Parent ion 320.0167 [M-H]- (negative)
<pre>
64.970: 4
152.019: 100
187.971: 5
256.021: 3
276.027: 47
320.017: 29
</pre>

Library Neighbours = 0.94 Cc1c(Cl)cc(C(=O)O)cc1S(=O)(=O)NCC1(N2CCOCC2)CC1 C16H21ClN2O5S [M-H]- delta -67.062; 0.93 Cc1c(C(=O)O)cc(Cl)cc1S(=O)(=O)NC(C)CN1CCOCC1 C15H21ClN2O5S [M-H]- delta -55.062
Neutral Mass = 321.0238
Formula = C12H13ClFNO4S
Precursor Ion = C12H12ClFNO4S-
Fragments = 276.027 C11H12ClFNO2S-, 187.971 C7H5ClO2S-, 152.019 C4H7FNO2S-
Rdbe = 6
Smiles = C1(F)CCN(S(=O)(=O)c2cc(C(=O)O)cc(Cl)c2C)C1
Instrument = Bruker timsTOF Pro 2
Collision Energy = stepped 20/40/60 eV
Ccs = 165.7
